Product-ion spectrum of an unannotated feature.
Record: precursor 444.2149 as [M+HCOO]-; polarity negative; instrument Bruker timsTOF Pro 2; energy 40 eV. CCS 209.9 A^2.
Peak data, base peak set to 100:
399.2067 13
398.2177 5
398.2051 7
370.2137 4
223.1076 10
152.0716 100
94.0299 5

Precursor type [M+HCOO]-; M(neutral) = 444.2149 - 44.9982 = 399.2167 Da.
Of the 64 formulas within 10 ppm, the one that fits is C22H29N3O4 (+2.2 ppm, RDBE 10).
Key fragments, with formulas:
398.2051 C22H28N3O4-, loss of formic acid from the adduct (CH2O2)
370.2137 C21H28N3O3-, loss of C2H2O3
223.1076 C11H15N2O3-, loss of C12H15NO3
152.0716 C8H10NO2-, loss of C15H20N2O4
94.0299 C5H4NO-, loss of C18H26N2O5
Identified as CC(C(=O)NCc1cccnc1OC1CCCC1)N1C(=O)C2CCCCC2C1=O (molecular formula C22H29N3O4).
